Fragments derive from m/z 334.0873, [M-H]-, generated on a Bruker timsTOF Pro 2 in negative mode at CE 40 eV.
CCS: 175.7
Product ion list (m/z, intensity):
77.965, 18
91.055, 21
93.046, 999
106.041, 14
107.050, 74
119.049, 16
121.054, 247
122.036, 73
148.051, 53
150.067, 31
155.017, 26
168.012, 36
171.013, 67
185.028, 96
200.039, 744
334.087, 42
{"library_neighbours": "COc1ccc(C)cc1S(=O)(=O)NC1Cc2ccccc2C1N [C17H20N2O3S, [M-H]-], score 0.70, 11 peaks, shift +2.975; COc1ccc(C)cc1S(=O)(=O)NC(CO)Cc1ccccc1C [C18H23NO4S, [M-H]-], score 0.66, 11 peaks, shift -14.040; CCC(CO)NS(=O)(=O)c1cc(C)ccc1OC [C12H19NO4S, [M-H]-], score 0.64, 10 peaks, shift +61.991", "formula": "C15H17N3O4S", "fragments": "200.039 C8H10NO3S-; 185.028 C8H9O3S-; 93.046 C5H5N2-", "smiles": "COc1ccc(C)cc1S(=O)(=O)NCC(=O)Nc1cccnc1"}
